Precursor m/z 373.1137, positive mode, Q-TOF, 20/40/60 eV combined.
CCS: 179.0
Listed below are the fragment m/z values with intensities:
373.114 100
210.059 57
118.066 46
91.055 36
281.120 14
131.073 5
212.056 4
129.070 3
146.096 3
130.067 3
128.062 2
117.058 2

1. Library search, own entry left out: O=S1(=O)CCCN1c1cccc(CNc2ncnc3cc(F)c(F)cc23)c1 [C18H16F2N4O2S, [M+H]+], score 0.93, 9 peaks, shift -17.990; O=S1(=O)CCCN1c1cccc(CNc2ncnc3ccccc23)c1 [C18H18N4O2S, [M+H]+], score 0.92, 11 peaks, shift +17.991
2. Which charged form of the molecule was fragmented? [M+H]+
3. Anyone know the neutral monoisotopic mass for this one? 372.1056
4. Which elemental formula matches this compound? C18H17FN4O2S
5. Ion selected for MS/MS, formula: C18H18FN4O2S+
6. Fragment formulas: 281.120 C16H14FN4+, 210.059 C10H12NO2S+, 129.070 C10H9+, 118.066 C8H8N+, 91.055 C7H7+
7. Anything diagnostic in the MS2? 91.055 = benzyl/tropylium
8. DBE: 12
9. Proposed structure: O=S1(=O)CCCN1c1cccc(CNc2ncnc3ccc(F)cc23)c1
